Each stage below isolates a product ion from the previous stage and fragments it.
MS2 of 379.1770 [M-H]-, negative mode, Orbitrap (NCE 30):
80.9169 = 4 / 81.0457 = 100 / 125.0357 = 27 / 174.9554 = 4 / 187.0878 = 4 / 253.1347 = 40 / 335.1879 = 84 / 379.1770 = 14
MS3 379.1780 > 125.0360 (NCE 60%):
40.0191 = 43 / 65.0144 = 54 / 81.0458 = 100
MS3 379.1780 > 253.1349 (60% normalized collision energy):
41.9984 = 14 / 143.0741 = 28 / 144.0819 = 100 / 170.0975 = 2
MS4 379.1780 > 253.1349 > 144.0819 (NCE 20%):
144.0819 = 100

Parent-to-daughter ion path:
C21H23N4O3- -(C16H18N2O)-> C5H5N2O2-
C21H23N4O3- -(C5H6N2O2)-> C16H17N2O- -(C6H7NO)-> C10H10N-
Give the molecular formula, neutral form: C21H24N4O3. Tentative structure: Cc1cc(C)c2cc(C(=O)N3CCC(n4ncc(C(=O)O)c4C)CC3)[nH]c2c1.
